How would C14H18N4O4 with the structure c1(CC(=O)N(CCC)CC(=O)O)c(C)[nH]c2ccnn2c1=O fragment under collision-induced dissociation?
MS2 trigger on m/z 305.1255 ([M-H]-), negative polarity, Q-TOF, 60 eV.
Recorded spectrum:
# Dominant [> 30 %]
106.040 [C5H4N3-] 160.051 [C8H6N3O-]
# Intermediate [5–30 %]
90.034 104.050 105.045 116.071 [C5H10NO2-] 117.045 131.037
# Minor [≤ 5 %]
65.014 82.029 [C4H4NO-] 92.024 148.051 [C7H6N3O-] 187.039 188.045 [C9H6N3O2-]
CCS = 166.6
